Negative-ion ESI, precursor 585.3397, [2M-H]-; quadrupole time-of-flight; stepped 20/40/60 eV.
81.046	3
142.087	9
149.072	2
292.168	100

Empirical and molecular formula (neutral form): C15H23N3O3. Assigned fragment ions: 292.168 C15H22N3O3-; 142.087 C7H12NO2-. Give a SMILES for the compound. Cc1nccn1CCCC(=O)NC1CCC(C(=O)O)CC1. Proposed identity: 4-[4-(2-methyl-1H-imidazol-1-yl)butanamido]cyclohexane-1-carboxylic acid.
